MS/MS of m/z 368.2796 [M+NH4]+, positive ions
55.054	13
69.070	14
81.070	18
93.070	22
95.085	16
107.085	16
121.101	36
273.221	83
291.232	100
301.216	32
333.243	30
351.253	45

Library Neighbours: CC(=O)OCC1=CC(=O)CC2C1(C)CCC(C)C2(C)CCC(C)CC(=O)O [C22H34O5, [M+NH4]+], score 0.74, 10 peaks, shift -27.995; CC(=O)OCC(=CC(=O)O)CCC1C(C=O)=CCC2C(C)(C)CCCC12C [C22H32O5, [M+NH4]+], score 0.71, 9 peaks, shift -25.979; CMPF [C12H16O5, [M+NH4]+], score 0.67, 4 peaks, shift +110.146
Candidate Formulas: C21H34O4 (+0.2 ppm), C12H28F2N10 (-2.5 ppm), C16H35ClN4O2 (+2.6 ppm), C22H35FS (+4.1 ppm), C14H31FN6O3 (+4.6 ppm); 10 CHNOPSFCl formulas within 5 ppm
Formula: C21H34O4
Fragments: 351.253 C21H35O4+; 333.243 C21H33O3+; 301.216 C20H29O2+; 291.232 C19H31O2+; 273.221 C19H29O+; 121.101 C9H13+; 93.070 C7H9+; 81.070 C6H9+
Class: Diterpenoids
Name: 1-Naphthalenepentanoic acid, decahydro-5-(methoxycarbonyl)-beta,5,8a-trimethyl-2-methylene-
Smiles: C=C1CCC2C(C)(C(=O)OC)CCCC2(C)C1CCC(C)CC(=O)O
Main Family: Pinaceae
Instrument: Orbitrap ID-X
Collision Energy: merged NCE 15/20/60
